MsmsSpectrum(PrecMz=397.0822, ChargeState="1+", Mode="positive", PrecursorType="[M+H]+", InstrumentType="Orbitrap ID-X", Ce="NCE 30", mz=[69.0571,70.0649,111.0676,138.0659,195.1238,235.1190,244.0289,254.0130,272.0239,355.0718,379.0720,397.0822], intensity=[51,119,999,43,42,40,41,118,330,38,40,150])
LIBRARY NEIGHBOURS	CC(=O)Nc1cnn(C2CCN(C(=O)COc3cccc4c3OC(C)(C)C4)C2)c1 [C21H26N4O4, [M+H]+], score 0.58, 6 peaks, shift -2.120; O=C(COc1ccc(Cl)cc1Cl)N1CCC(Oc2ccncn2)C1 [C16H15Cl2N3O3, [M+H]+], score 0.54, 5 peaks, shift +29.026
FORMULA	C17H18Cl2N4O3
PRECURSOR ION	C17H19Cl2N4O3+
SMILES	CC(=O)Nc1cnn(C2CCN(C(=O)COc3ccc(Cl)cc3Cl)C2)c1
